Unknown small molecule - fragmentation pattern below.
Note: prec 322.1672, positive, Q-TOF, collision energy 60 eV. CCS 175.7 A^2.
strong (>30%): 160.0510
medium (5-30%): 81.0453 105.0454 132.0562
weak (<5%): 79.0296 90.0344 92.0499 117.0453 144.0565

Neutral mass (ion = [M+H]+): 322.1672 - 1.0073 = 321.1599 Da.
How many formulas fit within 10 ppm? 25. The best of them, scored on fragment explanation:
C15H20FN5O2 -0.6 ppm, 100%
C16H24N3O2P -2.1 ppm, 100%
C17H24ClN3O -2.7 ppm, 100%
C18H19N5O +3.0 ppm, 100%
Candidate C18H19N5O preferred (+3.0 ppm, RDBE 12); candidates such as C15H20FN5O2 achieve the same coverage only with more heteroatom kinds.
Major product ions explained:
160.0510 C8H6N3O+, loss of C10H14N2
132.0562 C7H6N3+, loss of C11H14N2O
117.0453 C7H5N2+, loss of C11H15N3O
81.0453 C4H5N2+, loss of C14H15N3O
79.0296 C4H3N2+, loss of C14H17N3O
Fragment-to-structure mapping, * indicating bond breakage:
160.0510 *C(=O)Nc1nc2ccccc2n1*
132.0562 *Nc1nc2ccccc2n1*
117.0453 *c1nc2ccccc2n1*
81.0453 *c1ccncn1
Solution: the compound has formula C18H19N5O and SMILES O=C(Nc1nc2ccccc2n1C1CCCCC1)c1ccncn1.
